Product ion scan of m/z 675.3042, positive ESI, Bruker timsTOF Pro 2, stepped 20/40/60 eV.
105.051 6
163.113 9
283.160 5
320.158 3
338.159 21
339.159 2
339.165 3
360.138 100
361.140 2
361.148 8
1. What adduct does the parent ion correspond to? [2M+H]+
2. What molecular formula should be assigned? C18H21F2NO3
3. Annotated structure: c1(C2CCN(C(=O)C3(C)CC(F)(F)C3)CC2)ccccc1C(=O)O
